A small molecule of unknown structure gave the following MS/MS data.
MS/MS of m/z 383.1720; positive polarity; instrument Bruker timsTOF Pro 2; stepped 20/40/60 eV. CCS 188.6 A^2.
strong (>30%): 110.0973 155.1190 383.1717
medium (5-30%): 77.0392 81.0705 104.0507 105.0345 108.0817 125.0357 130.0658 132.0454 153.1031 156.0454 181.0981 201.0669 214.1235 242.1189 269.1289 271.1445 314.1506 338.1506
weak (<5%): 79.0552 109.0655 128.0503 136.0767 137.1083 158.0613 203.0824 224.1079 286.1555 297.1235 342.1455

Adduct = [M+H]+
Formula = C20H22N4O4
Smiles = Cc1noc(-c2ccccc2)c1NC(=O)N1CC(=O)NC(=O)C12CCCCC2
